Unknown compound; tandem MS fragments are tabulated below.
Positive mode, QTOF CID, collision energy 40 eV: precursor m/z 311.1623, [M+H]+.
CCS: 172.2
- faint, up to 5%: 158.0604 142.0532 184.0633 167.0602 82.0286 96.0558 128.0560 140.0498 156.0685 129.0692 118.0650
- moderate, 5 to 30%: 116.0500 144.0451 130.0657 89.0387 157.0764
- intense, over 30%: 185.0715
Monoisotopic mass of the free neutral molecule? 310.1542. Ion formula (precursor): C16H19N6O+. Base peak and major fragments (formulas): 185.0715 C11H9N2O+, 167.0602 C11H7N2+, 157.0764 C10H9N2+, 142.0532 C9H6N2+. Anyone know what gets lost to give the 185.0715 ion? C5H10N4. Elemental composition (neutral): C16H18N6O. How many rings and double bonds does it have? 11. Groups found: amide, benzene ring, pyrazole. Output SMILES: Cc1cc(C(=O)N(C)Cc2ncnn2C)nn1-c1ccccc1.
